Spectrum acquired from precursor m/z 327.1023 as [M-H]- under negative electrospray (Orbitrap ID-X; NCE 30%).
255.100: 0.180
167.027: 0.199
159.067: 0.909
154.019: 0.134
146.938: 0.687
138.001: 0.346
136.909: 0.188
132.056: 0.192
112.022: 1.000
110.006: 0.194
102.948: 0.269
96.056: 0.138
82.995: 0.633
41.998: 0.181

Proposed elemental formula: C15H16N6OS. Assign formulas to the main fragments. 167.027 C7H7N2OS-; 159.067 C8H7N4-; 138.001 C6H4NOS-; 112.022 C5H6NS-; 110.006 C5H4NS-; 82.995 C4H3S-; 41.998 CNO-. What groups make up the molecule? urea, thiophene, pyrazole. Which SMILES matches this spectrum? Cn1nc(-c2cnccn2)cc1CNC(=O)NCc1cccs1.
